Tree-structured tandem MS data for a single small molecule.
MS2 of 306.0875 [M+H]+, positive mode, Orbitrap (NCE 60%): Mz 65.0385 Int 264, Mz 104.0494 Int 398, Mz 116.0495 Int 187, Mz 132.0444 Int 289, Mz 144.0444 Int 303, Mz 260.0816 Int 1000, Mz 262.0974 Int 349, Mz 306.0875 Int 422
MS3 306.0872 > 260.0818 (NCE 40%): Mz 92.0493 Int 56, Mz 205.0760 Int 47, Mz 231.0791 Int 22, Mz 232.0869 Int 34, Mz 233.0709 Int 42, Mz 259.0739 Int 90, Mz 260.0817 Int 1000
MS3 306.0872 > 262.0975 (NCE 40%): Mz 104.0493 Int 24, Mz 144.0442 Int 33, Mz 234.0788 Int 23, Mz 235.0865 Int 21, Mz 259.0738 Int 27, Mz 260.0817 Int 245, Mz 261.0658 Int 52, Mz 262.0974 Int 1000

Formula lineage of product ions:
C17H12N3O3+ -(CH2O2)-> C16H10N3O+
C17H12N3O3+ -(CO2)-> C16H12N3O+
Identify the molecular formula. C17H11N3O3. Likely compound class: Benzenoids > Benzene and substituted derivatives > Benzoic acids and derivatives. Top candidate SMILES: O=C(O)c1cccc(Nc2ncnc3c2oc2ccccc23)c1.
